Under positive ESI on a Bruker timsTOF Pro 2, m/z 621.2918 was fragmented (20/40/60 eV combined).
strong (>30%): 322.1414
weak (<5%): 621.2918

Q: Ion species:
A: [2M+Na]+
Q: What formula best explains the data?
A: C18H21NO3
Q: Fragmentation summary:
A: 322.1414 C18H21NNaO3+
Q: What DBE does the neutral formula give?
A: 9
